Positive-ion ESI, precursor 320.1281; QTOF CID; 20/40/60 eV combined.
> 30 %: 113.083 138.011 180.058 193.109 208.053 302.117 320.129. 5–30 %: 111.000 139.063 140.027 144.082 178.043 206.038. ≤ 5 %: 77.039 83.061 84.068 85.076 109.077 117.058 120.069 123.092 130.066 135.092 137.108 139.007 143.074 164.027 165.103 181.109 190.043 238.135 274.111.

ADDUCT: [M+H]+
FORMULA: C15H18ClN5O
NEUTRAL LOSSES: H2O (water) to 302.117
SMILES: Cc1c(NC(=O)C2CCN(c3ccccc3Cl)C2)nnn1C
